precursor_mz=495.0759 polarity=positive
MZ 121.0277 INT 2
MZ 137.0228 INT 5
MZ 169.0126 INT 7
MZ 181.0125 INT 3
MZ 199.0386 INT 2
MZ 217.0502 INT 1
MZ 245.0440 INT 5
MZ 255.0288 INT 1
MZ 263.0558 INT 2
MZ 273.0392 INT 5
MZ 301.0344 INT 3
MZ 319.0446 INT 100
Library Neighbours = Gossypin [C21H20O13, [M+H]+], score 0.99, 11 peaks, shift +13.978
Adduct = [M+H]+
Neutral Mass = 494.0697
Formula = C21H18O14
Neutral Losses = C6H8O6 (an anhydro-hexuronic acid) to 319.0446
Smiles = C(=O)(O)C1OC(Oc2c(O)cc(O)c3c(=O)c(O)c(-c4ccc(O)c(O)c4)oc23)C(O)C(O)C1O
Name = Hibifolin
Main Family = Malvaceae
Instrument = Orbitrap ID-X
Collision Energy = NCE 60%
